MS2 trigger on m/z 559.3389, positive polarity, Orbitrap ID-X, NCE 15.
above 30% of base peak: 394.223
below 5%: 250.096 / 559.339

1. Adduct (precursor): [M+H]+
2. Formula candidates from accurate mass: C32H42N6O3 (-0.4 ppm), C27H43ClN10O (+1.1 ppm), C18H44F5N10O2P (+1.7 ppm), C30H47N4O4P (-3.3 ppm), C22H49ClFN8O3P (-3.9 ppm); 106 CHNOPSFCl formulas within 5 ppm
3. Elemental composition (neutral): C32H42N6O3
4. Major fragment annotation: 394.223 C22H28N5O2+; 250.096 C15H12N3O+
5. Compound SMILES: Cc1ccc(CCCO)c(NCc2ccc3nc(NCCCN4CCOCC4)n(Cc4nc(C)ccc4O)c3c2)c1
